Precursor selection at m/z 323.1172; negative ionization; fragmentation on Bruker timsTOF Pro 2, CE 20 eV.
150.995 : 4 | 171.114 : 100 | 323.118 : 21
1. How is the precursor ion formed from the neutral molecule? [M-H]-
2. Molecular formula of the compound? C16H21ClN2O3
3. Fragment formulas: 171.114 C8H15N2O2-, 150.995 C8H4ClO-
4. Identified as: 4-{4-[2-(4-chlorophenyl)acetyl]piperazin-1-yl}butanoic acid
5. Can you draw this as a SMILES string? O=C(O)CCCN1CCN(C(=O)Cc2ccc(Cl)cc2)CC1
